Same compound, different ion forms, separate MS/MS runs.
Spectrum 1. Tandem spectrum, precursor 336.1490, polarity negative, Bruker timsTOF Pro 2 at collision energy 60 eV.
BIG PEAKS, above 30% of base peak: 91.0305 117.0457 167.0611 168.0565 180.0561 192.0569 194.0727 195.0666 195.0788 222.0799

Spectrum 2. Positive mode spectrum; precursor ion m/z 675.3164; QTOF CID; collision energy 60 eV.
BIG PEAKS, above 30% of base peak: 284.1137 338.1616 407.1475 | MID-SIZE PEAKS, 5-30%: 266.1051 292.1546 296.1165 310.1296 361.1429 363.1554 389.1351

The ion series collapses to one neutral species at 337.1563 from 336.1490 as [M-H]-, 337.1546 from 675.3164 as [2M+H]+.
formula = C18H19N5O2
fragments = from the [M-H]- precursor, 222.0799 C12H8N5-, 180.0561 C11H6N3-, 168.0565 C10H6N3-, 117.0457 C7H5N2-, 91.0305 C5H3N2-
smiles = Cc1nn(C)c2nc(C=Cc3cnn(C4CCC4)c3)cc(C(=O)O)c12
name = 6-[2-(1-cyclobutyl-1H-pyrazol-4-yl)ethenyl]-1,3-dimethyl-1H-pyrazolo[3,4-b]pyridine-4-carboxylic acid
